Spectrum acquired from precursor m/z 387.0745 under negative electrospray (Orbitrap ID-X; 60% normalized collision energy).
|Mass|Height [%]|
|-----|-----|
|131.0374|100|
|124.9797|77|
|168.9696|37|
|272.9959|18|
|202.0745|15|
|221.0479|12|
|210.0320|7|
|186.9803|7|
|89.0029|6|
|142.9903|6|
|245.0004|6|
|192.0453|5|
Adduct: [M-H]-
Fragments: 221.0479 C11H10ClN2O-; 202.0745 C11H10N2O2-; 142.9903 C6H4ClO2-; 124.9797 C6H2ClO-; 89.0029 C6HO-
Formula: C19H17ClN2O5
Rdbe: 12
Groups: amide; phenol; methoxy; benzene ring; aryl chloride
Smiles: CCNC(=O)c1noc(-c2cc(Cl)c(O)cc2O)c1-c1ccc(OC)cc1
